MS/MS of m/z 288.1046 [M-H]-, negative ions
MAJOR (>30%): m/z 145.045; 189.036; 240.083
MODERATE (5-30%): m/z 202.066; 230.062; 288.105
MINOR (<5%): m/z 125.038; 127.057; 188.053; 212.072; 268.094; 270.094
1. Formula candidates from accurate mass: C16H16FNO3 (+1.6 ppm), C11H19F4NOS (-1.6 ppm), C14H18F3NS (+2.3 ppm), C11H17ClFN5O (+4.5 ppm); 30 CHNOPSFCl formulas within 10 ppm
2. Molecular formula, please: C16H16FNO3
3. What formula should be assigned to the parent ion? C16H15FNO3-
4. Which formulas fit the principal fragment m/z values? 240.083 C15H11FNO-; 230.062 C13H9FNO2-; 145.045 C10H6F-
5. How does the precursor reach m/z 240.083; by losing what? CH4O2
6. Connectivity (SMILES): O=C(c1ccc(F)c2ccccc12)N1CC(O)CC1CO
7. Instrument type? Bruker timsTOF Pro 2
8. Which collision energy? 20/40/60 eV combined
9. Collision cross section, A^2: 166.4
